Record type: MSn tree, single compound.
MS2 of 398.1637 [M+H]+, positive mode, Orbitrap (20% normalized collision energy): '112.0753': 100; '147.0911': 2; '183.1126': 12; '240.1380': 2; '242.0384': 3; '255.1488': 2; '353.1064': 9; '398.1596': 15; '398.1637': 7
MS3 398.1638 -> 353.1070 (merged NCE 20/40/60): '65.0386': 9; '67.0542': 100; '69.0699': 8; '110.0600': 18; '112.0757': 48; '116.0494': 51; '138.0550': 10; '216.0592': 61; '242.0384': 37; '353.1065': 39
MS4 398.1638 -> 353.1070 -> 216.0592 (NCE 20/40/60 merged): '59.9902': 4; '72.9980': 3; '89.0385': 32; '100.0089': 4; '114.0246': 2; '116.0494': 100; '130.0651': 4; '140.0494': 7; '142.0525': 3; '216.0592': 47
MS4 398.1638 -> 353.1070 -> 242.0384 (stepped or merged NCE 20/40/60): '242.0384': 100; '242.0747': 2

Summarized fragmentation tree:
C20H24N5O2S+ -(C2H7N)-> C18H17N4O2S+ -(C7H7NO2)-> C11H10N3S+
C20H24N5O2S+ -(C2H7N)-> C18H17N4O2S+ -(C6H9NO)-> C12H8N3OS+
Formula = C20H23N5O2S
Smiles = CN(C)C(=O)N1CCC(C(=O)Nc2ncc(Cc3ccc(C#N)cc3)s2)CC1
